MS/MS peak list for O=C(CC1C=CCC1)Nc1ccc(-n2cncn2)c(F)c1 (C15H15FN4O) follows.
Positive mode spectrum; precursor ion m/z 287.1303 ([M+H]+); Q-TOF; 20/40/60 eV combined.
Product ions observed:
peak_mz,Height,Ion
287.131,100,C15H16FN4O+
219.068,42,C10H8FN4O+
178.066,16,C13H8N+
179.073,14,C8H8FN4+
161.097,11,
152.062,11,
124.046,7,
151.054,7,
164.063,5,C8H7FN3+
191.074,5,C9H8FN4+
105.045,5,
149.052,4,
